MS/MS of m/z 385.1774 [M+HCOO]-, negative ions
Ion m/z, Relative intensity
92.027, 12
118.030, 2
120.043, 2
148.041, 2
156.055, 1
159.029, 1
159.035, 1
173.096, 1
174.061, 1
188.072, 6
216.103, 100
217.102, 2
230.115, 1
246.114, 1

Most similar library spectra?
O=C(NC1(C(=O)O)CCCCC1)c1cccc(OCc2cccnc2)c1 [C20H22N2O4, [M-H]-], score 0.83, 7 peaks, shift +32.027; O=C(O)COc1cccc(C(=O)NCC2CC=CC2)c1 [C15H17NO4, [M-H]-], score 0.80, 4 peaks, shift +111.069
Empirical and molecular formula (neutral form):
C20H24N2O3
Assigned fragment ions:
216.103 C13H14NO2-, 188.072 C11H10NO2-, 92.027 C6H4O-
Putative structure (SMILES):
O=C(NC1CCCCC1CO)c1cccc(OCc2cccnc2)c1
Compound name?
N-[2-(hydroxymethyl)cyclohexyl]-3-[(pyridin-3-yl)methoxy]benzamide
Instrument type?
Bruker timsTOF Pro 2
CE:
60 eV
Collision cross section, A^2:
194.8
